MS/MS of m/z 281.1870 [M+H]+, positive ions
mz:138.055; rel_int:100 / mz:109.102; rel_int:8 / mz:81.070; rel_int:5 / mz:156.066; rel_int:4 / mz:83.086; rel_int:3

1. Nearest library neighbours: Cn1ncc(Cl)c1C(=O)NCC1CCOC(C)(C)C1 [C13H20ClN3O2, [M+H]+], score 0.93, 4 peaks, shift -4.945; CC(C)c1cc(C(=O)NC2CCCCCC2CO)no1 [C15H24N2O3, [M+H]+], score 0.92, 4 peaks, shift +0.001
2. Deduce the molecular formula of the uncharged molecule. C15H24N2O3
3. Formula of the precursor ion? C15H25N2O3+
4. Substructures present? amide
5. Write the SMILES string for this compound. C(=O)(NCC1CCOC1C(C)C)c1cc(C(C)C)on1
6. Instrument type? Bruker timsTOF Pro 2
7. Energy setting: 40 eV
8. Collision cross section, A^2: 169.1
